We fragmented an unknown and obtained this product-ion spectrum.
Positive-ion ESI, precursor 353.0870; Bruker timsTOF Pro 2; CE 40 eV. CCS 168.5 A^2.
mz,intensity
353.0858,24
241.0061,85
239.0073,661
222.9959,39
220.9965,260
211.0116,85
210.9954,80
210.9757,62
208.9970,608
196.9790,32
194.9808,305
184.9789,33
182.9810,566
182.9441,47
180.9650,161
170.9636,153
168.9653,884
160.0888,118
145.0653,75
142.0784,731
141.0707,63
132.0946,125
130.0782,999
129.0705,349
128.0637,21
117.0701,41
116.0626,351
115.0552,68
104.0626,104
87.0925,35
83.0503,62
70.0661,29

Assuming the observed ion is [M+H]+, M is 353.0870 - 1.0073 = 352.0797 Da.
Elemental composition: C16H21BrN2O2, +3.1 ppm, RDBE 7.
Interpreting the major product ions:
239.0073 C11H12BrO+, loss of C5H10N2O
220.9965 C11H10Br+, loss of C5H12N2O2
208.9970 C10H10Br+, loss of C6H12N2O2
194.9808 C9H8Br+, loss of C7H14N2O2
182.9810 C8H8Br+, loss of C8H14N2O2
168.9653 C7H6Br+, loss of C9H16N2O2
142.0784 C11H10+, loss of C5H12BrN2O2
130.0782 C10H10+, loss of C6H12BrN2O2
129.0705 C10H9+, loss of C6H13BrN2O2
Assign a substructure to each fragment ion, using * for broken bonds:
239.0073 *C1(c2cccc(Br)c2)CCOCC1
Correct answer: NC1CCN(C(=O)C2(c3cccc(Br)c3)CCOCC2)C1 with formula C16H21BrN2O2
